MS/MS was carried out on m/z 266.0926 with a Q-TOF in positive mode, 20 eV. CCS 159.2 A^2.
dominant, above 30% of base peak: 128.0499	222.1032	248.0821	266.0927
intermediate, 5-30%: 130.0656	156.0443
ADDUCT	[M+H]+
FORMULA	C15H11N3O2
SMILES	O=C(Nc1cnccc1O)c1nccc2ccccc12
